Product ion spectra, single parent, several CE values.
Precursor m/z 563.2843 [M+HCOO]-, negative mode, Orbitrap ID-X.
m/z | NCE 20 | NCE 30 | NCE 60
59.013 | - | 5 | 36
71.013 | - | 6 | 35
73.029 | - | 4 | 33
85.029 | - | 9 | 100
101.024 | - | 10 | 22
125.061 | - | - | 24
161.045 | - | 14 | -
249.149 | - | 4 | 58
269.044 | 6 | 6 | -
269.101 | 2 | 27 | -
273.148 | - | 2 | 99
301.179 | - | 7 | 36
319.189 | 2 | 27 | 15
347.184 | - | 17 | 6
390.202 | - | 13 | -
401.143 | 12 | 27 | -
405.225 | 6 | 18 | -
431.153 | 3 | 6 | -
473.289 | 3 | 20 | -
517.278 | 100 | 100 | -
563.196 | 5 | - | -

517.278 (C29H41O8-) is most intense at low collision energy but is overtaken by 85.029 (C4H5O2-) at high collision energy.
FORMULA: C29H42O8
CLASS: Lipids and lipid-like molecules > Prenol lipids > Triterpenoids
NP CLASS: Terpenoids > Steroids
SMILES: CC1OC(=O)C(C)C1CC(=O)C(C)(O)C1CCC2(O)C3=CC(=O)C4CC(O)C(O)CC4(C)C3CCC12C
